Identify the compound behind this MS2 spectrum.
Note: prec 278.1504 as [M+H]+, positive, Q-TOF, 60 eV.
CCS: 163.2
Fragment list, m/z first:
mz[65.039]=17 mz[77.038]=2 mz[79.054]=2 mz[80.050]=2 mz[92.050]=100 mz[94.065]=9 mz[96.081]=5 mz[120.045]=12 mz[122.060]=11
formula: C14H19N3O3
smiles: Cc1cncc(C(=O)N2CCCC(O)(CC(N)=O)C2)c1
name: 2-[3-hydroxy-1-(5-methylpyridine-3-carbonyl)piperidin-3-yl]acetamide
